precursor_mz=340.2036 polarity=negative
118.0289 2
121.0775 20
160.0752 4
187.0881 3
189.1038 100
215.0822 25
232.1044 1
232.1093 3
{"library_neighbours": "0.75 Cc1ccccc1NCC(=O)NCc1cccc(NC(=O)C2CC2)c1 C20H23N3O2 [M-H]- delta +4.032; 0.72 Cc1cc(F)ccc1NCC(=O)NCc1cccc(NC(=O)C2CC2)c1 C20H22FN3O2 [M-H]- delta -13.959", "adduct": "[M-H]-", "neutral_mass": "341.2103", "formula": "C20H27N3O2", "groups": "amide; urea; benzene ring", "smiles": "O=C(NCCC1=CCCCC1)NCc1cccc(NC(=O)C2CC2)c1", "instrument": "Bruker timsTOF Pro 2", "collision_energy": "40 eV", "ccs": "183.3"}
